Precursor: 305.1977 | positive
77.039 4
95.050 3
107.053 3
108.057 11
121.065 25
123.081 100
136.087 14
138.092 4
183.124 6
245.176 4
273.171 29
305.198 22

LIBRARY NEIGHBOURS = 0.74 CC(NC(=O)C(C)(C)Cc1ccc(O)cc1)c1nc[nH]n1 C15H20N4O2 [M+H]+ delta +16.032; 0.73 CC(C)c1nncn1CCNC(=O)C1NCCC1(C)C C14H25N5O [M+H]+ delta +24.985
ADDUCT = [M+H]+
NEUTRAL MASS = 304.1899
CANDIDATE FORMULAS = C9H24N10S (-0.6 ppm), C16H24N4O2 (+1.6 ppm), C13H25FN4O3 (-2.1 ppm); 12 CHNOPSFCl formulas within 10 ppm
FORMULA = C16H24N4O2
NEUTRAL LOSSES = CH4O (methanol) to 273.171
NAME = N-[1-(5-ethylfuran-2-yl)ethyl]-2-(methoxymethyl)-5H,6H,7H,8H-[1,2,4]triazolo[1,5-a]pyridin-6-amine
SMILES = C1(NC(C)c2ccc(CC)o2)CCc2nc(COC)nn2C1
INSTRUMENT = Bruker timsTOF Pro 2
COLLISION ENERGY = 20/40/60 eV combined
CCS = 177.0
